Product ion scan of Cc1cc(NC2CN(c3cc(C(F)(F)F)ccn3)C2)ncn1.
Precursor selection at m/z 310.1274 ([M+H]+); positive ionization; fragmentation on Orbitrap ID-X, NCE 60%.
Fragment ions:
strong (>30%): 110.0713 136.0870 148.0870 164.0319 201.0637
medium (5-30%): 95.0604 109.0760 121.0761 122.0713 132.0683 175.0481 181.0574
